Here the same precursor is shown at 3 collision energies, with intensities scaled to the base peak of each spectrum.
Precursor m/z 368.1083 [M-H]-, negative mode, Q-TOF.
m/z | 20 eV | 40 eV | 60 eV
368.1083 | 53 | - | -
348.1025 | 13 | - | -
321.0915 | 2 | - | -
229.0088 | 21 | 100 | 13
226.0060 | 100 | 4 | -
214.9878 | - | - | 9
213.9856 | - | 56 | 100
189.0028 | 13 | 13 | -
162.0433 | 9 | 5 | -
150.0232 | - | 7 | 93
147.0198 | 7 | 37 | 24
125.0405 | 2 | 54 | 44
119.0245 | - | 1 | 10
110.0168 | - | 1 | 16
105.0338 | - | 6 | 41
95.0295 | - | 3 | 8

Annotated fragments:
348.1025 C16H18N3O4S-, 189.0028 C7H6FO3S-, 125.0405 C7H6FO-, 105.0338 C7H5O-
What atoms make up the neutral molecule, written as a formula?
C16H20FN3O4S
Structure, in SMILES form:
COc1ccc(S(=O)(=O)Nc2nnc(CC3CCCCC3)o2)c(F)c1
Which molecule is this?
N-[5-(cyclohexylmethyl)-1,3,4-oxadiazol-2-yl]-2-fluoro-4-methoxybenzene-1-sulfonamide
